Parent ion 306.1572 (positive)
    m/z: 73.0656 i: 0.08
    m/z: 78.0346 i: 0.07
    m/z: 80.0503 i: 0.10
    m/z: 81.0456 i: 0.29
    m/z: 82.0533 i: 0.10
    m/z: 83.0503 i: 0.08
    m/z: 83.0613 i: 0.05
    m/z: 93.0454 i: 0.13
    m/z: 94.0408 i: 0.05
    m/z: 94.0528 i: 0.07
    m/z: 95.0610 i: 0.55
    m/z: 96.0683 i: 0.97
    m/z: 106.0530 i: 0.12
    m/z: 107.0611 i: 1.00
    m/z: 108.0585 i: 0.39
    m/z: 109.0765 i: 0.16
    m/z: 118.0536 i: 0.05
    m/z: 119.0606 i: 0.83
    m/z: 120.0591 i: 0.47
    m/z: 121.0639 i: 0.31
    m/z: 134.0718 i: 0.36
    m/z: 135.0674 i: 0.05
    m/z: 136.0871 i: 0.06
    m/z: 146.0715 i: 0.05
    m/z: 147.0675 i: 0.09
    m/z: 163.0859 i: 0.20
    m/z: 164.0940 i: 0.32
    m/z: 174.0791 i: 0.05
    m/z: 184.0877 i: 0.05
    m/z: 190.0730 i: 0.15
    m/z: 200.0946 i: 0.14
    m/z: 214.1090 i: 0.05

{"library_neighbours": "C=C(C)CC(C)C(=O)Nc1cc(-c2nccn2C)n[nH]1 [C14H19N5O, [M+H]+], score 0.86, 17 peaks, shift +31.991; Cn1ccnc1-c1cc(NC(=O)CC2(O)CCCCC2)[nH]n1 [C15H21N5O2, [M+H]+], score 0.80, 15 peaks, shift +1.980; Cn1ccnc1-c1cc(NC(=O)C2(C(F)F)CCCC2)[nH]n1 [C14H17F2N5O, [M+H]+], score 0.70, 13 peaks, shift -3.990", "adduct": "[M+H]+", "formula": "C14H19N5O3", "precursor_ion": "C14H20N5O3+", "fragments": "200.0946 C10H10N5+; 190.0730 C8H8N5O+; 164.0940 C7H10N5+; 147.0675 C7H7N4+; 134.0718 C7H8N3+; 82.0533 C4H6N2+; 81.0456 C4H5N2+; 80.0503 C5H6N+", "groups": "ester; amide; methoxy; imidazole; pyrazole", "smiles": "COC(=O)CCCCC(=O)Nc1cc(-c2nccn2C)n[nH]1", "instrument": "Bruker timsTOF Pro 2", "collision_energy": "60 eV", "ccs": "173.8"}
